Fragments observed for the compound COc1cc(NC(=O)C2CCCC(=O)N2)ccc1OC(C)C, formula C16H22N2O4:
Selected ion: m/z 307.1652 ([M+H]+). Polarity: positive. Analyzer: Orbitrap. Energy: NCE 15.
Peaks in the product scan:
| m/z | rel. int. | ion |
|---|---|---|
| 98.060 | 100 | C5H8NO+ |
| 140.071 | 11 | C7H10NO2+ |
| 182.118 | 43 | C10H16NO2+ |
| 265.118 | 78 | C13H17N2O4+ |
| 307.166 | 40 | C16H23N2O4+ |
